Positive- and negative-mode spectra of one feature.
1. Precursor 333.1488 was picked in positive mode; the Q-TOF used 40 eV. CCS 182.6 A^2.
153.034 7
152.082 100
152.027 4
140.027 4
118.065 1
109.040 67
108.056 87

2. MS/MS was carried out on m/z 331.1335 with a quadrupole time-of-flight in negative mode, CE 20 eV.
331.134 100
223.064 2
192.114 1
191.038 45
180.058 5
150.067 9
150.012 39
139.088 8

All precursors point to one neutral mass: 332.1415 from 333.1488 as [M+H]+; 332.1408 from 331.1335 as [M-H]-.
- Composition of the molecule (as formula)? C17H21ClN4O
- Fragment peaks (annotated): from the [M-H]- precursor, 191.038 C10H8ClN2-, 180.058 C10H11ClN-, 150.067 C7H8N3O-, 150.012 C8H5ClN-, 139.088 C7H11N2O-
- Output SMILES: Cc1cc(C(=O)N2CCN(c3ccc(Cl)cc3)CC2(C)C)[nH]n1
